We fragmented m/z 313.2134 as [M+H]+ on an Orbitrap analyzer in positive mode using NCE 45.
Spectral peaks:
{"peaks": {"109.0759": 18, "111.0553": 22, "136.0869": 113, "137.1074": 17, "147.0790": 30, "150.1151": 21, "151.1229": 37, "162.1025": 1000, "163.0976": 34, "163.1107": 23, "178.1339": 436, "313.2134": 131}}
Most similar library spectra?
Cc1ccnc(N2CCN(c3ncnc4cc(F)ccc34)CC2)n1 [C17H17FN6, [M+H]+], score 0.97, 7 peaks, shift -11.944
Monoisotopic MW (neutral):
312.2062
Molecular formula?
C17H24N6
SMILES:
Cc1cnc(N2CCN(c3cc(C)nc(C(C)C)n3)CC2)nc1
